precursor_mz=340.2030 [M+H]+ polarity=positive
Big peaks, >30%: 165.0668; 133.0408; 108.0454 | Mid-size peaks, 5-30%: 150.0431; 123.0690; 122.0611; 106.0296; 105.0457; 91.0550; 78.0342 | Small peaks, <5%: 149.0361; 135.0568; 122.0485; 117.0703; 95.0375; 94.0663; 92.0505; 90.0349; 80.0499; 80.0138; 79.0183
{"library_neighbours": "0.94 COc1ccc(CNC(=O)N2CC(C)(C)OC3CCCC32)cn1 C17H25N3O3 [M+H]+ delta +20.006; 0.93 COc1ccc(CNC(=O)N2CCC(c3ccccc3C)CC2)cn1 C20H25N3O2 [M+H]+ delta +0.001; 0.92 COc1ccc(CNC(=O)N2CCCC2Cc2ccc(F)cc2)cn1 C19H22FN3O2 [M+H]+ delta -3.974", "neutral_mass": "339.1947", "formula": "C20H25N3O2", "fragments": "165.0668 C8H9N2O2+, 133.0408 C7H5N2O+, 108.0454 C6H6NO+", "groups": "methoxy; urea; benzene ring; pyridine; piperidine", "name": "N-[(6-methoxypyridin-3-yl)methyl]-3-methyl-3-phenylpiperidine-1-carboxamide", "smiles": "c1cc(OC)ncc1CNC(=O)N1CCCC(C)(c2ccccc2)C1", "instrument": "Bruker timsTOF Pro 2", "collision_energy": "60 eV", "ccs": "177.9"}
